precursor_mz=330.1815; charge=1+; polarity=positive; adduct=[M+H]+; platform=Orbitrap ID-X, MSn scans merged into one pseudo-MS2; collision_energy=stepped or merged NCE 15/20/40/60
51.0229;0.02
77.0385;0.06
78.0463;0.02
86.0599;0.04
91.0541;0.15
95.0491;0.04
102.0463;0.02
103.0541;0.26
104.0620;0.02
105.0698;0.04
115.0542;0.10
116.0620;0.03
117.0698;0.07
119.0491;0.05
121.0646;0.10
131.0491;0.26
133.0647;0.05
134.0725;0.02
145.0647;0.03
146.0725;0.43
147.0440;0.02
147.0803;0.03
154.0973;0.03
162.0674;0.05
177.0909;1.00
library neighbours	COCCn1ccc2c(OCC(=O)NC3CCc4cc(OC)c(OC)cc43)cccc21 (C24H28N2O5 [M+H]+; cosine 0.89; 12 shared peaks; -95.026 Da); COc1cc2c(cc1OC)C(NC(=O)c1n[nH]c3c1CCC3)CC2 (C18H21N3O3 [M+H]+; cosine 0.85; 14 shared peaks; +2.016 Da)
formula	C18H23N3O3
fragments	177.0909 C11H13O2+; 146.0725 C10H10O+; 131.0491 C9H7O+; 121.0646 C8H9O+; 117.0698 C9H9+; 115.0542 C9H7+; 103.0541 C8H7+; 91.0541 C7H7+
diagnostic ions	121.0646 = methoxybenzyl, 91.0541 = benzyl/tropylium, 77.0385 = phenyl
rdbe	9
groups	amide, methoxy, benzene ring, pyrazole
smiles	c1ccn(CCCC(=O)NC2CCc3cc(OC)c(OC)cc32)n1
name	N-(5,6-dimethoxy-2,3-dihydro-1H-inden-1-yl)-4-(1H-pyrazol-1-yl)butanamide
